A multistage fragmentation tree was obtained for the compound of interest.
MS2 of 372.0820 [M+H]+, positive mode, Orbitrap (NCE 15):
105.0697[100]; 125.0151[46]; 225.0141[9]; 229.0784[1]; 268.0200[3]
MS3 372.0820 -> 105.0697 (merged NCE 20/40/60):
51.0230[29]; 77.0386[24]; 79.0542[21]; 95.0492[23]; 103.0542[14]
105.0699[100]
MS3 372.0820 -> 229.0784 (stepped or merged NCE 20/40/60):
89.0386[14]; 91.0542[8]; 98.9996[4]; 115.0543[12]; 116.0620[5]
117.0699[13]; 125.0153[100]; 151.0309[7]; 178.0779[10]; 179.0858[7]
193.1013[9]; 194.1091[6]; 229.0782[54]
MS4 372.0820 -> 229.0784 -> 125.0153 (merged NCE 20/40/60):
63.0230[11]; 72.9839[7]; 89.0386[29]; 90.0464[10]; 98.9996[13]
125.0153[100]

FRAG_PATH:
C20H19ClNO2S+ -(C12H10ClNO2S)-> C8H9+
{"formula": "C20H18ClNO2S", "smiles": "CC(NC(=O)c1sccc1OCc1ccc(Cl)cc1)c1ccccc1"}
